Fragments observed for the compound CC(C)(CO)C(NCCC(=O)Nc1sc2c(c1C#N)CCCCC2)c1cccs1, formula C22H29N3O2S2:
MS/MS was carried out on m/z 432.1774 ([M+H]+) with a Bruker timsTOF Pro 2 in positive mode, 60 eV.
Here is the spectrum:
big peaks:
97.0115 [C5H5S+] 111.0270 [C6H7S+]
mid-size peaks:
139.0587 [C8H11S+] 193.0807 [C10H13N2S+]
small peaks:
77.0397 117.0709 151.0588 [C9H11S+] 217.0811 218.0652
Collision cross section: 205.1
